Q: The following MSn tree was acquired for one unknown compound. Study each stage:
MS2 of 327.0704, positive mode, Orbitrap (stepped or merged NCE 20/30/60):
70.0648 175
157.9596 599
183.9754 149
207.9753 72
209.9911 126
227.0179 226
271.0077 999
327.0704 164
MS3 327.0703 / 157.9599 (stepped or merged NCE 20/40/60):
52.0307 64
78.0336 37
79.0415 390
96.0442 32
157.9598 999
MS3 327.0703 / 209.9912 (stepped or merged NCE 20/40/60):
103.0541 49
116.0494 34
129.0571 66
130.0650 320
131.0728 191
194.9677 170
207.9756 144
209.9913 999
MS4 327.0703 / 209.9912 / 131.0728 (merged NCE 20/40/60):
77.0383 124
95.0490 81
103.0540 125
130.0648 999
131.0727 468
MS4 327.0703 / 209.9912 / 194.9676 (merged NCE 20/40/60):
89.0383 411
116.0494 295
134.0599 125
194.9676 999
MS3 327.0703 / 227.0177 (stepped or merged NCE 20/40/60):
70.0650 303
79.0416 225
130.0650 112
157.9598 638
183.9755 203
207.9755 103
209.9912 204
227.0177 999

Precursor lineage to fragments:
C14H20BrN2O2+, minus C9H15NO2 gives C5H5BrN+
C14H20BrN2O2+, minus C5H11NO2 gives C9H9BrN+, minus Br gives C9H9N+
C14H20BrN2O2+, minus C5H11NO2 gives C9H9BrN+, minus CH3 gives C8H6BrN+
C14H20BrN2O2+, minus C5H8O2 gives C9H12BrN2+
{"adduct": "[M+H]+", "formula": "C14H19BrN2O2", "smiles": "c1(Br)cncc(C2CCCN2C(=O)OC(C)(C)C)c1"}
